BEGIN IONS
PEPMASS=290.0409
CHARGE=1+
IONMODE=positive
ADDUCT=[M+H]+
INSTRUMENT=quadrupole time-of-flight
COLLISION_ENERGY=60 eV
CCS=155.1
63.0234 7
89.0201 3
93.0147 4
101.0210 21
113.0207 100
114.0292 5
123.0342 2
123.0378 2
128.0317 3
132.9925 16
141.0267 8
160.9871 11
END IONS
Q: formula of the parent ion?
C10H10F2N3O3S+
Mass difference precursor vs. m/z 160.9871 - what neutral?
C4H7N3O2
Formula:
C10H9F2N3O3S
What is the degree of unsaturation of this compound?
7
Putative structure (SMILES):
CCc1nc(NS(=O)(=O)c2cc(F)ccc2F)no1
